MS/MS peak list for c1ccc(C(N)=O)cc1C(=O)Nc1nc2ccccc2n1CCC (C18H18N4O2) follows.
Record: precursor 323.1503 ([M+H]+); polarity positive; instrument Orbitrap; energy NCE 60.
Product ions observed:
over 30%:
92.049 [C6H6N+]; 120.044 [C7H6NO+]; 148.039 [C8H6NO2+]
5 to 30%:
65.038; 93.033; 103.018 [C7H3O+]; 111.044; 138.055
up to 5%:
75.023 [C6H3+]; 110.060; 135.055 [C7H7N2O+]
